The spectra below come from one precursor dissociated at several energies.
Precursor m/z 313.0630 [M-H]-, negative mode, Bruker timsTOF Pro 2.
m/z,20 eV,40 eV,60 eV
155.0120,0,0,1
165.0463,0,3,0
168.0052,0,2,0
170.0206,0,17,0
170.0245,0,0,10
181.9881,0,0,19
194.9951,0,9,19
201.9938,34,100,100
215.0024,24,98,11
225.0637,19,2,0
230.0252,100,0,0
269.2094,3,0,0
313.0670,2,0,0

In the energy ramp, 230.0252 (C10H7F3NS-) starts as the base peak and 201.9938 (C8H3F3NS-) ends as it.
Q: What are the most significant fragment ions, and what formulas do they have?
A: 230.0252 C10H7F3NS-, 215.0024 C9H4F3NS-, 201.9938 C8H3F3NS-, 194.9951 C9H3F2NS-, 181.9881 C8H2F2NS-, 170.0206 C8H3F3N-
Q: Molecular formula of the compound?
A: C14H13F3N2OS
Q: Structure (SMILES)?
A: CC(Sc1ccc(C#N)c(C(F)(F)F)c1)C(=O)NC1CC1
Q: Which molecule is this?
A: 2-{[4-cyano-3-(trifluoromethyl)phenyl]sulfanyl}-N-cyclopropylpropanamide
